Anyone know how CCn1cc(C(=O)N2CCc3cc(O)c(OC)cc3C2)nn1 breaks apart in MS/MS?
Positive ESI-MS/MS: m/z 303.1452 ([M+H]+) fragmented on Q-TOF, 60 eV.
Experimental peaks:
77.039[30.0](C6H5+) 80.050[58.9] 91.055[36.2](C7H7+) 98.061[15.1] 103.055[80.4](C8H7+) 107.050[8.9](C7H7O+) 115.055[12.2](C9H7+) 117.059[16.1](C8H7N+) 118.065[30.7](C8H8N+) 119.049[9.3](C8H7O+) 128.050[7.3](C9H6N+) 131.049[11.1](C9H7O+) 133.054[12.2](C8H7NO+) 134.061[87.7](C8H8NO+) 135.068[61.8](C6H7N4+) 144.058[28.1] 146.061[30.9](C9H8NO+) 160.077[7.2](C10H10NO+) 162.055[28.1](C9H8NO2+) 163.063[100.0](C7H7N4O+)
